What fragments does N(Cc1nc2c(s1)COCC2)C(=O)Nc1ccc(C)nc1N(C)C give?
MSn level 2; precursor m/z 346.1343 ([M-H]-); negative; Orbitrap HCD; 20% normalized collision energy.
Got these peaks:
s (above 30% of base peak): [165.012, 150.103]
m (5-30%): [195.022, 273.117, 346.132]
w (below 5%): [316.122]
